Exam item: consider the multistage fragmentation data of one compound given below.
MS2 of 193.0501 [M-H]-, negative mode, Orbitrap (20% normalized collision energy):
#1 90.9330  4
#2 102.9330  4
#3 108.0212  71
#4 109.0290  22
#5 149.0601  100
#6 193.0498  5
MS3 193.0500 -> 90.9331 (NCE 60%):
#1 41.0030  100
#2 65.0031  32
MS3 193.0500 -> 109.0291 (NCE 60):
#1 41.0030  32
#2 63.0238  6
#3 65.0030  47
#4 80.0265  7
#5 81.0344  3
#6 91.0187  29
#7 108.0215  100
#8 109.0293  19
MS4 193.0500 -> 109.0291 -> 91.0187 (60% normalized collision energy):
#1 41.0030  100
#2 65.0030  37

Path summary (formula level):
C10H9O4- -(C4H4O2)-> C6H5O2- -(H2O)-> C6H3O-
{"formula": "C10H10O4", "smiles": "CC1Oc2ccccc2OC1C(=O)O"}
